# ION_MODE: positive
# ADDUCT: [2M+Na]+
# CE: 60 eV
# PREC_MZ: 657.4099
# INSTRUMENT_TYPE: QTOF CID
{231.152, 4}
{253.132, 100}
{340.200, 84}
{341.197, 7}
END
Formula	C18H27N3O2
Fragments	340.200 C18H27N3NaO2+; 253.132 C16H17N2O+
Rdbe	7
Smiles	CC(C)N1CCC(Nc2ccccc2CN2CCOCC2)C1=O
